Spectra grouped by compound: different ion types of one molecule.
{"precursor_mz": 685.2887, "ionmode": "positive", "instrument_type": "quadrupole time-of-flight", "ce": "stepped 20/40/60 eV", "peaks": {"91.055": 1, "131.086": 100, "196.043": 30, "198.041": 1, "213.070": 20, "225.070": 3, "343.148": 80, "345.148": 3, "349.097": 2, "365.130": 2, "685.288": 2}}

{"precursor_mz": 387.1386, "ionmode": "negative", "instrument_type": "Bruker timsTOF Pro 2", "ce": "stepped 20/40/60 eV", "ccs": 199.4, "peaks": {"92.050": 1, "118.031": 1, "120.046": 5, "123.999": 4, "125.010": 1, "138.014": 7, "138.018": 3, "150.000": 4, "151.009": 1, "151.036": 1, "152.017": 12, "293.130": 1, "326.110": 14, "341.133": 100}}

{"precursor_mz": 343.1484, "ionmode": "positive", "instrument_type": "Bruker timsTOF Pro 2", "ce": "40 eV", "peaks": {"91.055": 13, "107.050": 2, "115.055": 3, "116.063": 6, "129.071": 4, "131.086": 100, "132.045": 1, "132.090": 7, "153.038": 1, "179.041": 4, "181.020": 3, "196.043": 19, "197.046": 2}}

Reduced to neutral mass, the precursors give 342.1407 from 685.2887 as [2M+H]+; 342.1404 from 387.1386 as [M+HCOO]-; 342.1411 from 343.1484 as [M+H]+.
- Formula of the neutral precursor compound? C19H22N2O2S
- Base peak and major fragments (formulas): from the [M+H]+ precursor, 196.043 C9H10NO2S+; 131.086 C10H11+; 129.071 C10H9+; 116.063 C9H8+; 91.055 C7H7+
- Structure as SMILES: CS(=O)c1ccc(CNC(=O)NCc2ccc3c(c2)CCC3)cc1
- What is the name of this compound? 3-[(2,3-dihydro-1H-inden-5-yl)methyl]-1-[(4-methanesulfinylphenyl)methyl]urea
